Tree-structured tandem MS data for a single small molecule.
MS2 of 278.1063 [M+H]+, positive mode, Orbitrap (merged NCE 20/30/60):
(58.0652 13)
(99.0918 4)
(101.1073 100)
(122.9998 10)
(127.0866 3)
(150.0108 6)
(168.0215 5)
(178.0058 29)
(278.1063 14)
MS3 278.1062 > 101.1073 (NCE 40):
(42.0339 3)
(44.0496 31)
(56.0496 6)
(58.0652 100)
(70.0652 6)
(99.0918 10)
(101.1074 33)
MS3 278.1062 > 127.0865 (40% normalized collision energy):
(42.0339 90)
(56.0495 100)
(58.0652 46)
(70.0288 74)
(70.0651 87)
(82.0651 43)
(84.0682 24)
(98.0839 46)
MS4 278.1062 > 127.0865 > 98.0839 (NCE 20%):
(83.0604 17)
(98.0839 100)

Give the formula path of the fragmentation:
C14H17ClN3O+ -(C9H4ClNO)-> C5H13N2+
C14H17ClN3O+ -(C8H6ClN)-> C6H11N2O+ -(CHO)-> C5H10N2+
{"formula": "C14H16ClN3O", "class": "Indoles and derivatives / Indolecarboxylic acids and derivatives", "smiles": "CN1CCN(C(=O)c2cc3cc(Cl)ccc3[nH]2)CC1"}
